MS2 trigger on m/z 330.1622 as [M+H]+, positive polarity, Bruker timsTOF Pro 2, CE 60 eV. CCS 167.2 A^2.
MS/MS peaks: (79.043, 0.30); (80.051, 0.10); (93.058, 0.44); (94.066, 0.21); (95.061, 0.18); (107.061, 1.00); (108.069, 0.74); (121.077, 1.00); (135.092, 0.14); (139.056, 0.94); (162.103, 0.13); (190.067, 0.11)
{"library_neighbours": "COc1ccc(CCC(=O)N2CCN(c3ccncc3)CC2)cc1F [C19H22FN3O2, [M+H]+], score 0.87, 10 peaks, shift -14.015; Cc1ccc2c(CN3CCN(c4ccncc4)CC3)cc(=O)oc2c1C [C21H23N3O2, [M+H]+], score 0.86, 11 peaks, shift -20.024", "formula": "C18H20FN3O2", "fragments": "190.067 C11H9FNO+; 162.103 C9H12N3+; 139.056 C8H8FO+; 135.092 C8H11N2+; 108.069 C6H8N2+", "groups": "amide; methoxy; benzene ring; pyridine; piperazine; aryl fluoride", "smiles": "COc1ccc(CC(=O)N2CCN(c3ccncc3)CC2)cc1F", "name": "2-(3-fluoro-4-methoxyphenyl)-1-[4-(pyridin-4-yl)piperazin-1-yl]ethan-1-one"}
